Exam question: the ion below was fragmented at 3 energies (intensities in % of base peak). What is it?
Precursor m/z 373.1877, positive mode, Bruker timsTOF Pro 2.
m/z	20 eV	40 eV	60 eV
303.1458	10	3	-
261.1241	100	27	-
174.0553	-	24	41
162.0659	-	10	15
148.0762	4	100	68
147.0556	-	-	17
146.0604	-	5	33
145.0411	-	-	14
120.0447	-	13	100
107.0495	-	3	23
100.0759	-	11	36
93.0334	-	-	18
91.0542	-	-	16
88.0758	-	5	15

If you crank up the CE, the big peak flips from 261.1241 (C14H17N2O3+) to 120.0447 (C7H6NO+).
Q: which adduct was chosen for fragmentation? [M+H]+
MS2 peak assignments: 303.1458 C15H19N4O3+, 261.1241 C14H17N2O3+, 174.0553 C10H8NO2+, 162.0659 C8H8N3O+, 148.0762 C9H10NO+, 147.0556 C8H7N2O+, 146.0604 C9H8NO+, 145.0411 C8H5N2O+
What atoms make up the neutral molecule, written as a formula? C19H24N4O4
In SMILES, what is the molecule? CCCc1nc(CN2CC(C(=O)N3CCOCC3)Oc3ccccc32)no1
